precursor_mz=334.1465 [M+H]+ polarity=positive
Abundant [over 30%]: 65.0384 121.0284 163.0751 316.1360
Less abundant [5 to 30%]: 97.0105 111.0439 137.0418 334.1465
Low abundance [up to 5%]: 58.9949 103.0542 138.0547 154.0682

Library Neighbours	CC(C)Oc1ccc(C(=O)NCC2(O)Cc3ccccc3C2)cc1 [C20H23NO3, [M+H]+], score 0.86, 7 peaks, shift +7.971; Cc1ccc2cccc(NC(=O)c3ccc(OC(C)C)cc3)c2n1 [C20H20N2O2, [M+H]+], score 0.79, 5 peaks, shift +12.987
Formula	C18H23NO3S
Precursor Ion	C18H24NO3S+
Smiles	CC(C)Oc1ccc(C(=O)NCC(C)(O)Cc2ccsc2)cc1
Instrument	Orbitrap ID-X, MSn scans merged into one pseudo-MS2
Collision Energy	stepped or merged NCE 15/20/40/60
